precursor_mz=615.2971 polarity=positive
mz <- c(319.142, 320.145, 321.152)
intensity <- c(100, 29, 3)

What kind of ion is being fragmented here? [2M+Na]+. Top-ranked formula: C18H20N2O2. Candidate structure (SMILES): c1cc(CC(=O)Nc2cccn(C)c2=O)cc2c1CCCC2. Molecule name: N-(1-methyl-2-oxo-1,2-dihydropyridin-3-yl)-2-(5,6,7,8-tetrahydronaphthalen-2-yl)acetamide. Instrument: Bruker timsTOF Pro 2. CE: 20/40/60 eV combined. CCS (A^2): 249.6.
